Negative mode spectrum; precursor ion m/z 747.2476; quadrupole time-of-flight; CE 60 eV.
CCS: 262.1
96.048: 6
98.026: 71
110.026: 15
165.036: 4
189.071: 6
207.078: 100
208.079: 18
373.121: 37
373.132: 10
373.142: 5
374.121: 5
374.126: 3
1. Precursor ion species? [2M-H]-
2. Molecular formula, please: C19H19FN2O5
3. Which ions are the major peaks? 373.121 C19H18FN2O5-, 165.036 C9H6FO2-
4. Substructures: carboxylic acid; amide; lactam; benzene ring; furan; aryl fluoride
5. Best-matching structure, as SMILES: O=C(O)CC(NC(=O)C1CC(=O)N(Cc2ccco2)C1)c1ccc(F)cc1
